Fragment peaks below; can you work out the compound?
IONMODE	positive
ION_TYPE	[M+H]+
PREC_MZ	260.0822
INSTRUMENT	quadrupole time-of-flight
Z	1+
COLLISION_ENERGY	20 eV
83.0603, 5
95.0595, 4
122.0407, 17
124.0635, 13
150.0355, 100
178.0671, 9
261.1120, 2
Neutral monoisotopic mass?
259.0757
Which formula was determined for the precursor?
C13H11FN3O2+
Which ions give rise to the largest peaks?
150.0355 C8H5FNO+; 124.0635 C6H8N2O+; 122.0407 C7H5FN+; 95.0595 C5H7N2+; 83.0603 C4H7N2+
Propose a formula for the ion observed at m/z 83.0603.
C4H7N2+
Mass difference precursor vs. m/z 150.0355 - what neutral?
C5H6N2O
Identify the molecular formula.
C13H10FN3O2
RDBE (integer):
10
Structural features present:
nitrile, benzene ring, aryl fluoride
SMILES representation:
N#Cc1ccc(OCc2nc(C3CC3)no2)c(F)c1
